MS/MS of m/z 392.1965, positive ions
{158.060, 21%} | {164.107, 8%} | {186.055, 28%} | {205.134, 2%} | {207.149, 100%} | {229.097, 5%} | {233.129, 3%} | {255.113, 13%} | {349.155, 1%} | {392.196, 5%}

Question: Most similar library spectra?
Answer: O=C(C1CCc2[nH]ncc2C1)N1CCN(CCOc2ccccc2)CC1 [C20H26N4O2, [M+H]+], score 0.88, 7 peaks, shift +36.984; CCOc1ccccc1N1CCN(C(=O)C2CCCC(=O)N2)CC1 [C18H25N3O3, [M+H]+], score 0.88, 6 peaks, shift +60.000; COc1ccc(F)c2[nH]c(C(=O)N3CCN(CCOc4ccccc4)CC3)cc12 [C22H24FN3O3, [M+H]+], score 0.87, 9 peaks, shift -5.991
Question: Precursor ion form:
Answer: [M+H]+
Question: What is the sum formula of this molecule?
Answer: C23H25N3O3
Question: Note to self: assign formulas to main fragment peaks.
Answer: 255.113 C15H15N2O2+, 229.097 C13H13N2O2+, 207.149 C12H19N2O+, 186.055 C11H8NO2+, 164.107 C10H14NO+, 158.060 C10H8NO+
Question: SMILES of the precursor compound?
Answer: CCOc1ccccc1N1CCN(C(=O)Cc2cc3ccccc3c(=O)[nH]2)CC1
Question: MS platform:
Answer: Orbitrap ID-X
Question: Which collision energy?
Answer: NCE 30
